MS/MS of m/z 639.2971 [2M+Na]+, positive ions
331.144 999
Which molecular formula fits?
C16H21FN2O3
MS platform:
Bruker timsTOF Pro 2
Which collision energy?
40 eV
Collision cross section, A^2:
237.1
